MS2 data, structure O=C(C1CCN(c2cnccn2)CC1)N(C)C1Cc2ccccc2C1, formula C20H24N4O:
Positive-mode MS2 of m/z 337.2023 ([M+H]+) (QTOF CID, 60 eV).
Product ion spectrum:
m/z,I(rel),label
79.030,14,C4H3N2+
81.046,26,C4H5N2+
82.066,20,C5H8N+
91.055,18,C7H7+
96.056,6,C4H6N3+
106.066,5,C7H8N+
107.061,11,C6H7N2+
108.056,100,C5H6N3+
115.055,41,C9H7+
117.071,55,C9H9+
119.061,7,C7H7N2+
120.058,7,C6H6N3+
122.072,7,C6H8N3+
133.077,6,C8H9N2+
134.072,41,C7H8N3+
145.077,10,C9H9N2+
146.073,6,C8H8N3+
160.087,8,C9H10N3+
162.103,32,C9H12N3+
172.088,6,C10H10N3+
Collision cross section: 172.2
